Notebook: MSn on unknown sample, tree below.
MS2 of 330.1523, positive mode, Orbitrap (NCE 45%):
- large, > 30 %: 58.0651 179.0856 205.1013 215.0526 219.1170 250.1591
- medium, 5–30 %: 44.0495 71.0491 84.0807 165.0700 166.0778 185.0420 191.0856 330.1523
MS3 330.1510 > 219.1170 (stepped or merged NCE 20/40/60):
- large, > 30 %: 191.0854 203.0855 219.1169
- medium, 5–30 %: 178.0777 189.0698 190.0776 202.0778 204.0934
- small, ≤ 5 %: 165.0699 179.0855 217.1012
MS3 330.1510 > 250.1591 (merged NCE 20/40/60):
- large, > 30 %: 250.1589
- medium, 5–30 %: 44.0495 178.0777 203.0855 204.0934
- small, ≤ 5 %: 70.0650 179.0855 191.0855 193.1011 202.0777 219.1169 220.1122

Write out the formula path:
C19H24NO2S+ -(C2H9NO2S)-> C17H15+
C19H24NO2S+ -(CH4O2S)-> C18H20N+
adduct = [M+H]+
formula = C19H23NO2S
smiles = CN(C)CCCC1c2ccccc2-c2ccccc2CS1(=O)=O
